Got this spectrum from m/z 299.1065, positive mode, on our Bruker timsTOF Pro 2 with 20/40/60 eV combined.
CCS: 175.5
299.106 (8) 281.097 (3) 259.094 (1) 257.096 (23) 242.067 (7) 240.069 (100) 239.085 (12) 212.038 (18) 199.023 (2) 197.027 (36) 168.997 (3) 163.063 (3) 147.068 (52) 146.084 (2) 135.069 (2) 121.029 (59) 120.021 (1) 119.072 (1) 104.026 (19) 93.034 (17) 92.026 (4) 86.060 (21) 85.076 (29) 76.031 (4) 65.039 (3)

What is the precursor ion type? [M+H]+. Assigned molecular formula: C13H18N2O4S. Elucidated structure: CCS(=O)(=O)c1ccc(C(=O)NCCNC(C)=O)cc1.
